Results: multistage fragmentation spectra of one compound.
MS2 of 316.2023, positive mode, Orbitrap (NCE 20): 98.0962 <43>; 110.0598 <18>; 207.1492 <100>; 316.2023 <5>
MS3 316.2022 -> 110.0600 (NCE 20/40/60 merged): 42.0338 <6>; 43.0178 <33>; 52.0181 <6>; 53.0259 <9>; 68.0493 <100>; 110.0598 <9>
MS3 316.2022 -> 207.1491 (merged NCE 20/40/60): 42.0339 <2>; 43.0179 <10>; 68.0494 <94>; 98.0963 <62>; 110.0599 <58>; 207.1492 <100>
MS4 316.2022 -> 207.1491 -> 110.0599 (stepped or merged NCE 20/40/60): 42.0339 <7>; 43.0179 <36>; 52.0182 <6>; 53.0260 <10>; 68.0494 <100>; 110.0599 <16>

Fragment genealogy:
C18H26N3O2+ -(C12H18N2O)-> C6H8NO+
C18H26N3O2+ -(C6H7NO)-> C12H19N2O+ -(C6H11N)-> C6H8NO+
Adduct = [M+H]+
Formula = C18H25N3O2
Name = 2-({1-[(3,5-dimethyl-1,2-oxazol-4-yl)methyl]piperidin-4-yl}methoxy)-3-methylpyridine
Smiles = C1(COc2ncccc2C)CCN(Cc2c(C)noc2C)CC1
